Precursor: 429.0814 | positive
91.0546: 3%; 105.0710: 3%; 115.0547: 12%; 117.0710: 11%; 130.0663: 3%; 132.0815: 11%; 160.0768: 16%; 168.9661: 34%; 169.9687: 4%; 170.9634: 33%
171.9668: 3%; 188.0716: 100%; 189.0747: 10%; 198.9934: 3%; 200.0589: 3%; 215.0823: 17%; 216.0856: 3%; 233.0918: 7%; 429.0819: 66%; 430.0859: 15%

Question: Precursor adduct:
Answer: [M+H]+
Question: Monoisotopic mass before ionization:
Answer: 428.0736
Question: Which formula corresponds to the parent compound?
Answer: C21H21BrN2O3
Question: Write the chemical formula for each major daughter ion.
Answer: 215.0823 C12H11N2O2+, 188.0716 C11H10NO2+, 168.9661 C7H6Br+
Question: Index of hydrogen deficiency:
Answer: 12
Question: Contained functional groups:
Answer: amide, methoxy, benzene ring, pyridine, aryl bromide
Question: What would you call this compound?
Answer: N-[1-(2-bromophenyl)propan-2-yl]-8-methoxy-3-methyl-4-oxo-1,4-dihydroquinoline-2-carboxamide
Question: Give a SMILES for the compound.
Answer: COc1cccc2c(=O)c(C)c(C(=O)NC(C)Cc3ccccc3Br)[nH]c12
Question: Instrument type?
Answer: Bruker timsTOF Pro 2
Question: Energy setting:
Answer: stepped 20/40/60 eV
Question: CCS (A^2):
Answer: 186.8
